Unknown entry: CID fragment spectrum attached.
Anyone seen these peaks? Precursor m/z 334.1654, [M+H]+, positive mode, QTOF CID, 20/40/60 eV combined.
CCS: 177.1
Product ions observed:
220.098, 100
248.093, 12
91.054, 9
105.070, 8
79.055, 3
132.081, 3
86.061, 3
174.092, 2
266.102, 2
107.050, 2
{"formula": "C18H23NO5", "smiles": "O=C(O)C1CN(C(=O)C(OC2CCCC2)c2ccccc2)CCO1", "name": "4-[2-(cyclopentyloxy)-2-phenylacetyl]morpholine-2-carboxylic acid"}
